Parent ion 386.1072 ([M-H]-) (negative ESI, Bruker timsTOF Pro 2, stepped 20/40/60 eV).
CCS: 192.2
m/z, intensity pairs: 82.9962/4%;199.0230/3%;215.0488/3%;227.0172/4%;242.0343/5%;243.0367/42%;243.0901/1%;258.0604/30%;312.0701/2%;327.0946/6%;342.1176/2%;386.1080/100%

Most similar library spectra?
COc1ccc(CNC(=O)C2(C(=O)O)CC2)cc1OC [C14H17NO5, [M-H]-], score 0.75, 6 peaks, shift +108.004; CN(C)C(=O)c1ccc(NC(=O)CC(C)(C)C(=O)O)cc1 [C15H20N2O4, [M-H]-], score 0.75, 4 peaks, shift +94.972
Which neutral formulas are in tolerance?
C20H21NO5S (+1.1 ppm), C12H21Cl2F2N7O (-2.1 ppm), C13H16ClF2N9O (+2.7 ppm), C20H22ClN3OS (-7.1 ppm), C12H19F6NO6 (+7.3 ppm); 128 CHNOPSFCl formulas within 10 ppm
Identify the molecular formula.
C20H21NO5S
Substructures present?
carboxylic acid, amide, methoxy, benzene ring, thiophene
SMILES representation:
COc1cc2c(cc1OC)C(c1cccs1)N(C(=O)C1CC1C(=O)O)CC2
